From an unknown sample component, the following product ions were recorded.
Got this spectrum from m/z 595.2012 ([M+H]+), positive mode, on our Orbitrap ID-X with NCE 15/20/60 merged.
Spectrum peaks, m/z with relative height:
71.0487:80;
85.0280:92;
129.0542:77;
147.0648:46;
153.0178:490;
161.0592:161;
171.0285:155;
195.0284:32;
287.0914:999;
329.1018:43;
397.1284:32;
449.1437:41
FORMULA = C28H34O14
NAME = Poncirin
SMILES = COc1ccc(C2CC(=O)c3c(O)cc(OC4OC(CO)C(O)C(O)C4OC4OC(C)C(O)C(O)C4O)cc3O2)cc1
MAIN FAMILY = Rutaceae
